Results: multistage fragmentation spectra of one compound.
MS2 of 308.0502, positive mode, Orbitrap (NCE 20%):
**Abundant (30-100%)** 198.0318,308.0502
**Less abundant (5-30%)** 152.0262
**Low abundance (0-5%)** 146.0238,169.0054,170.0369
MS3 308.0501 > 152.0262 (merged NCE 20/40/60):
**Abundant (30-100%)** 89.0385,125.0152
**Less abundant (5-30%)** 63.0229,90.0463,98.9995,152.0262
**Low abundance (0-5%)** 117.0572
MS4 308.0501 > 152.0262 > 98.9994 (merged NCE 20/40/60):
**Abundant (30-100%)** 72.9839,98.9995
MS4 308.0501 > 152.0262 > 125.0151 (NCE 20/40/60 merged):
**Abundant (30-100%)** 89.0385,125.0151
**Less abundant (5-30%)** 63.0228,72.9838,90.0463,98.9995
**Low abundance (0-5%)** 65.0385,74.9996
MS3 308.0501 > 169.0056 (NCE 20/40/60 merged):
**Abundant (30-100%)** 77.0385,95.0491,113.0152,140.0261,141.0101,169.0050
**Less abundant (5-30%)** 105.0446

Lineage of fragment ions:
C15H15ClNO2S+ -(C7H8O2S)-> C8H7ClN+ -(C3H3N)-> C5H4Cl+
C15H15ClNO2S+ -(C7H8O2S)-> C8H7ClN+ -(CHN)-> C7H6Cl+
C15H15ClNO2S+ -(C7H9NS)-> C8H6ClO2+
ADDUCT: [M+H]+
FORMULA: C15H14ClNO2S
CLASS: Organic acids and derivatives / Carboxylic acids and derivatives
SMILES: O=C(O)C(c1ccccc1Cl)N1CCc2sccc2C1
NAME: clopidogrel carboxylic acid
